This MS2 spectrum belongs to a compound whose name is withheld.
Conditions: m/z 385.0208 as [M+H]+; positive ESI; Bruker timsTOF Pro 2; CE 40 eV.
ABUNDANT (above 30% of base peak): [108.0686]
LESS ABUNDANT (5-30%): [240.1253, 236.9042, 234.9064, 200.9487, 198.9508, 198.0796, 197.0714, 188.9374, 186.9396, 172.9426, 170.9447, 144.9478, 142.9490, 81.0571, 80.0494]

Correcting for [M+H]+, the parent compound comes out at 385.0208 - 1.0073 = 384.0135 Da.
Elemental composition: C15H17BrN2O3S, -2.1 ppm, RDBE 8.
Major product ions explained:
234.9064 C6H4BrO3S+, loss of C9H14N2
170.9447 C6H4BrO+, loss of C9H14N2O2S
142.9490 C5H4Br+, loss of C10H14N2O3S
108.0686 C6H8N2+, loss of C9H10BrO3S
80.0494 C5H6N+, loss of C10H12BrNO3S
Substructures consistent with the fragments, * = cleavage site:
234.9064 *Oc1cc(S(*)(=O)=O)ccc1Br
170.9447 *Oc1cc(*)ccc1Br
108.0686 *Nc1cccc(C)n1
80.0494 *c1cccc(*)n1
Our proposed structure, CCCOc1cc(S(=O)(=O)Nc2cccc(C)n2)ccc1Br, matches the formula C15H17BrN2O3S.
